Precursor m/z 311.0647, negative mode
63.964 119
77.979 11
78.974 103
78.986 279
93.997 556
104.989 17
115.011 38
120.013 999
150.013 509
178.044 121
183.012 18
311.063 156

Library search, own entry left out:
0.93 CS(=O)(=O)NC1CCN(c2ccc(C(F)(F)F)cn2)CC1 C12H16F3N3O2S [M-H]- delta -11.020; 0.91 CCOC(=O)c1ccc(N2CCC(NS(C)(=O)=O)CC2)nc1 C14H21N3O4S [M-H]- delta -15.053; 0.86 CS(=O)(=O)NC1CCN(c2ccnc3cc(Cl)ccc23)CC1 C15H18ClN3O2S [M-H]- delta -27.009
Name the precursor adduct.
[M-H]-
Which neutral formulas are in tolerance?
C12H16N4O2S2 (+1.6 ppm), C14H17ClN2O2S (+6.6 ppm), C10H16O11 (+8.7 ppm); 72 CHNOPSFCl formulas within 10 ppm
Determine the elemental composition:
C12H16N4O2S2
What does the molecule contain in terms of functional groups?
sulfonamide, piperidine, thiophene, pyrimidine
Suggested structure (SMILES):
CS(=O)(=O)NC1CCN(c2ncnc3sccc23)CC1
Instrument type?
Bruker timsTOF Pro 2
Which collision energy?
40 eV
Collision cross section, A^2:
173.5
